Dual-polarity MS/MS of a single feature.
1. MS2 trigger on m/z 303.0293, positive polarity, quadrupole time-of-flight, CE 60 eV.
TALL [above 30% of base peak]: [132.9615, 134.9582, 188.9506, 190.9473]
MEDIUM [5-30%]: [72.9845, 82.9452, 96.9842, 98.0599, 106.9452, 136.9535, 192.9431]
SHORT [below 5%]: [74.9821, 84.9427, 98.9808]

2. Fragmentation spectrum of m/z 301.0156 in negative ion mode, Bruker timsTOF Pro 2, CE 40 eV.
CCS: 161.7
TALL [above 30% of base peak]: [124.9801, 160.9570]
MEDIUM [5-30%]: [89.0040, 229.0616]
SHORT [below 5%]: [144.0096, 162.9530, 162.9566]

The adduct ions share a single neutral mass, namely 302.0220 from 303.0293 as [M+H]+; 302.0229 from 301.0156 as [M-H]-.
formula: C12H12Cl2N2O3
fragments: from the [M+H]+ precursor, 188.9506 C7H3Cl2O2+, 132.9615 C5H3Cl2+, 98.0599 C5H8NO+, 96.9842 C5H2Cl+
smiles: C1(CC(N)=O)CN(C(=O)c2c(O)cc(Cl)cc2Cl)C1
name: 2-[1-(2,4-dichloro-6-hydroxybenzoyl)azetidin-3-yl]acetamide
